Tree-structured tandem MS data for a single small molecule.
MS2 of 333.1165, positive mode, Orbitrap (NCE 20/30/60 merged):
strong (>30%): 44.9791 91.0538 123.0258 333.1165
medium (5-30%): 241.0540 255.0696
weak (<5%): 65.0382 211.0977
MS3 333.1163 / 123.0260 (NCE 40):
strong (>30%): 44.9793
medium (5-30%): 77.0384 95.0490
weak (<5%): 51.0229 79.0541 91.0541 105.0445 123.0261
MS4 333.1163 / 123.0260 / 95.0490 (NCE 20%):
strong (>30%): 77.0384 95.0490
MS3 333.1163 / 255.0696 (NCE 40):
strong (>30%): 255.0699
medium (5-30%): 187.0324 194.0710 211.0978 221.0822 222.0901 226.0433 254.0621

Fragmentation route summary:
C19H17N4S+, minus C6H6 gives C13H11N4S+
{"adduct": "[M+H]+", "formula": "C19H16N4S", "smiles": "Cn1nc(-c2ccccc2)c2c(=S)n(Cc3ccccc3)ncc21"}
